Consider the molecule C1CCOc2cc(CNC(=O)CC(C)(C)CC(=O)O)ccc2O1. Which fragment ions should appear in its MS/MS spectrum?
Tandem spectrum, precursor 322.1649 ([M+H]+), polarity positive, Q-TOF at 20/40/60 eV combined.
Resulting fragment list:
77.039 6 C6H5+
79.054 3 C6H7+
105.034 3 C7H5O+
107.049 3 C7H7O+
117.070 3 C9H9+
123.045 7 C7H7O2+
135.045 29 C8H7O2+
163.076 100 C10H11O2+
304.155 4 C17H22NO4+
322.165 3 C17H24NO5+
Ion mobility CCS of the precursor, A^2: 180.1
